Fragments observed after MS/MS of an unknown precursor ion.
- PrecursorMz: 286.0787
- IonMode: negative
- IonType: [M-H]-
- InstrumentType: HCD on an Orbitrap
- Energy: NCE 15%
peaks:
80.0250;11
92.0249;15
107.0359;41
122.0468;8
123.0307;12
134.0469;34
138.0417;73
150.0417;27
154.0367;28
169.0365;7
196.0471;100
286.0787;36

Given [M-H]-, one obtains M = 286.0787 + 1.0073 = 287.0860 Da.
Against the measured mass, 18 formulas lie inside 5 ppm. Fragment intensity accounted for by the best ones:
C9H21NO5S2 -0.5 ppm, 69%
C8H8F3N9 +1.7 ppm, 62%
C9H13N5O6 -2.1 ppm, 100%
C10H14FN5O2S +2.6 ppm, 100%
C8H16F2N3O4P +4.6 ppm, 67%
Result: C9H13N5O6 (-2.1 ppm, RDBE 6). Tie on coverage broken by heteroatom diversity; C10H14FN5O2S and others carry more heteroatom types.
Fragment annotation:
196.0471 C6H6N5O3-, loss of C3H6O3
154.0367 C4H4N5O2-, loss of an anhydropentose (C5H8O4)
150.0417 C5H4N5O-, loss of C4H8O5
138.0417 C4H4N5O-, loss of C5H8O5
134.0469 C5H4N5-, loss of C4H8O6
123.0307 C4H3N4O-, loss of C5H9NO5
107.0359 C4H3N4-, loss of C5H9NO6
92.0249 C4H2N3-, loss of C5H10N2O6
80.0250 C3H2N3-, loss of C6H10N2O6
Parts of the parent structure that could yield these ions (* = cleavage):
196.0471 *C(O)C(*)Nc1ncnc(N)c1[N+](=O)[O-]
154.0367 *Nc1ncnc(N)c1[N+](=O)[O-]
138.0417 *Nc1ncnc(N)c1[N+](*)=O
123.0307 *c1ncnc(N)c1[N+](*)=O
Compound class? Carbohydrates and carbohydrate conjugates
Family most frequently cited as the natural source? Tricholomataceae
Hit: Clitocine, C9H13N5O6, Nc1ncnc(NC2OC(CO)C(O)C2O)c1[N+](=O)[O-]
